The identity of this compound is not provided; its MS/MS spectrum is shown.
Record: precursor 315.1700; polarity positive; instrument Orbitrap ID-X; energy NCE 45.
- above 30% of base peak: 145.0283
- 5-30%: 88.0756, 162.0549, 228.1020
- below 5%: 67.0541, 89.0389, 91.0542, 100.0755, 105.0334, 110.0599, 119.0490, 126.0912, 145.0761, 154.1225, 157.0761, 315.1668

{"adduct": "[M+H]+", "formula": "C18H22N2O3", "groups": "amide, tertiary amine, benzene ring, morpholine, furan", "smiles": "O=C(NCC1(N2CCOCC2)CCC1)c1cc2ccccc2o1"}
